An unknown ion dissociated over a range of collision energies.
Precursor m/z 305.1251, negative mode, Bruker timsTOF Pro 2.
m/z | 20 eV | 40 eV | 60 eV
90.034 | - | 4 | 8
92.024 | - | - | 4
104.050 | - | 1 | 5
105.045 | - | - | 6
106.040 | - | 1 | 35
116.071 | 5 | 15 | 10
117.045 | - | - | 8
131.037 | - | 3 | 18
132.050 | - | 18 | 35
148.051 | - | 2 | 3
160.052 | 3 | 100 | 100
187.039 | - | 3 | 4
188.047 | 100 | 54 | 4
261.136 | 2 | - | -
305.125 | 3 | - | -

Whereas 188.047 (C9H6N3O2-) is the most intense fragment under gentle conditions, 160.052 (C8H6N3O-) prevails under harsh ones.
adduct	[M-H]-
fragments	188.047 C9H6N3O2-; 160.052 C8H6N3O-; 116.071 C5H10NO2-; 106.040 C5H4N3-
formula	C14H18N4O4
smiles	CCCN(CC(=O)O)C(=O)Cc1c(C)[nH]c2ccnn2c1=O
